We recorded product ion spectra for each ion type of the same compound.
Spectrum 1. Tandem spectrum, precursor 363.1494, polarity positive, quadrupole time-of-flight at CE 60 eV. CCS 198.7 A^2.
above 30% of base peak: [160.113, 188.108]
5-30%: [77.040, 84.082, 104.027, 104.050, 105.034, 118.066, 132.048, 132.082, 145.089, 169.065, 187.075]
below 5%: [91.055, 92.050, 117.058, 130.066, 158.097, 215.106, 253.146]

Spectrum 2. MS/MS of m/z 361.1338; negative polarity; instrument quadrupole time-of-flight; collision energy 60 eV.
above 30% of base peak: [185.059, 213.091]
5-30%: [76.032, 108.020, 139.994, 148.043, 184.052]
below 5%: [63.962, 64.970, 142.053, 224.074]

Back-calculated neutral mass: 362.1421 from 363.1494 as [M+H]+; 362.1411 from 361.1338 as [M-H]-.
What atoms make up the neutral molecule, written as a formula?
C17H22N4O3S
Fragment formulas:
from the [M+H]+ precursor, 132.048 C5H10NOS+, 105.034 C7H5O+, 104.050 C7H6N+, 84.082 C5H10N+, 77.040 C6H5+
Predicted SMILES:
CCn1nccc1NC(=O)c1ccc(S(=O)(=O)N2CCCCC2)cc1
